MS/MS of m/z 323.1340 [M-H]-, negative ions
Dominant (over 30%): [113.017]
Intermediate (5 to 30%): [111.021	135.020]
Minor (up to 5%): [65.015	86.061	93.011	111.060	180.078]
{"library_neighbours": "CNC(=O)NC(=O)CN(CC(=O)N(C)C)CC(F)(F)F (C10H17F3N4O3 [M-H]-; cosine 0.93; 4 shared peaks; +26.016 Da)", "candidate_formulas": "C12H19F3N4O3 (+1.1 ppm), C10H21F5N4S (+1.8 ppm), C12H22F2N4O2S (-5.8 ppm); 42 CHNOPSFCl formulas within 10 ppm", "formula": "C12H19F3N4O3", "fragments": "180.078 C8H10N3O2-, 135.020 C6H3N2O2-, 86.061 C4H8NO-, 65.015 C3HN2-", "smiles": "CN(C)C(=O)CN(CC(=O)NC(=O)NC1CC1)CC(F)(F)F", "name": "2-({2-[(cyclopropylcarbamoyl)amino]-2-oxoethyl}(2,2,2-trifluoroethyl)amino)-N,N-dimethylacetamide", "instrument": "Bruker timsTOF Pro 2", "collision_energy": "40 eV", "ccs": "172.6"}
